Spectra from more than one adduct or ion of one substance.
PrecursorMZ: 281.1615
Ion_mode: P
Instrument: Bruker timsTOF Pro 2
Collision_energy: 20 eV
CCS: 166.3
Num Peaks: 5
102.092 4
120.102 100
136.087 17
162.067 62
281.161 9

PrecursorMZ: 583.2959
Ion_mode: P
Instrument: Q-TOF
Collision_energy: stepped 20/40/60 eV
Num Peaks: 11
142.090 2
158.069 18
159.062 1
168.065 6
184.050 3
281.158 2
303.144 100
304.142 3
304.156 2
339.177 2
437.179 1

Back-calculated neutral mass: 280.1542 from 281.1615 as [M+H]+, 280.1533 from 583.2959 as [2M+Na]+.
Determine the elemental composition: C13H20N4O3. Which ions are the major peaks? from the [M+H]+ precursor, 162.067 C8H8N3O+, 136.087 C7H10N3+, 120.102 C5H14NO2+, 102.092 C5H12NO+. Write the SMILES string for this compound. CC(CO)(CO)CNC(=O)Nc1ccc(C2CC2)nn1.
